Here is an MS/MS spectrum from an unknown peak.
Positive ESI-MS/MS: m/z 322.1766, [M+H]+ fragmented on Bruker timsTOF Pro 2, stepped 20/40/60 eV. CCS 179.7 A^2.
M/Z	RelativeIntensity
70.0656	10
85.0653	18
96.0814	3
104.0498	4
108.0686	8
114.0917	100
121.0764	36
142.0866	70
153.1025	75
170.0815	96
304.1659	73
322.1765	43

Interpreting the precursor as [M+H]+ gives M = 322.1766 - 1.0073, i.e. 321.1693 Da.
Formula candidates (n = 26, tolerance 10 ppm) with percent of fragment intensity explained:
C16H23N3O4 +1.5 ppm, 100%
C14H25F2N3OS +2.1 ppm, 85%
C10H24N7O3P +4.7 ppm, 99%
C9H20FN9O3 +6.3 ppm, 84%
Equal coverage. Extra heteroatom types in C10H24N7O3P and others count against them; C16H23N3O4 stands (+1.5 ppm, RDBE 7).
Which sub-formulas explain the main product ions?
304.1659 C16H22N3O3+, loss of water (H2O)
170.0815 C8H12NO3+, loss of C8H12N2O
153.1025 C8H13N2O+, loss of C8H11NO3
142.0866 C7H12NO2+, loss of C9H12N2O2
114.0917 C6H12NO+, loss of C10H12N2O3
Substructure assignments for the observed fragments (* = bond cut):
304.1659 *C1CCCCN(CC(=O)Nc2cc(CCOC)ccn2)C1=O
170.0815 *C(=O)CN1CCCCC(O)C1=O
153.1025 *Nc1cc(CCOC)ccn1
142.0866 *CN1CCCCC(O)C1=O
Answer: C16H23N3O4, COCCc1ccnc(NC(=O)CN2CCCCC(O)C2=O)c1
